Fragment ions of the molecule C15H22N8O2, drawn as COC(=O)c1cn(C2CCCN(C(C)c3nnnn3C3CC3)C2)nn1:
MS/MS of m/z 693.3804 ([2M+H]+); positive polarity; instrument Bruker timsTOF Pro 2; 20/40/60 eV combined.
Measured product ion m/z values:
237.135 100 [C11H17N4O2+] | 110.096 39 [C7H12N+] | 347.194 39 [C15H23N8O2+] | 220.155 10 [C11H18N5+] | 209.128 4 | 192.149 2
CCS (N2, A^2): 240.4
